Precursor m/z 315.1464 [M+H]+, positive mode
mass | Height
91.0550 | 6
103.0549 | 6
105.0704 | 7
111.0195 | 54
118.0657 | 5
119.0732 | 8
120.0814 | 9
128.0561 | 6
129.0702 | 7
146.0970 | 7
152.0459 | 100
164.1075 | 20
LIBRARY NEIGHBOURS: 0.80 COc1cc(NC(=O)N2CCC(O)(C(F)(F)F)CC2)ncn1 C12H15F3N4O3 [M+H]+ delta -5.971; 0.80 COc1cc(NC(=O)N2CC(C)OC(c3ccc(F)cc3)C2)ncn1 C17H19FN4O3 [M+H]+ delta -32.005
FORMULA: C16H18N4O3
PRECURSOR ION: C16H19N4O3+
DIAGNOSTIC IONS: 91.0550 = benzyl/tropylium
RDBE: 10
SMILES: COc1cc(NC(=O)N2CCOC(c3ccccc3)C2)ncn1
INSTRUMENT: Bruker timsTOF Pro 2
COLLISION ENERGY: 40 eV
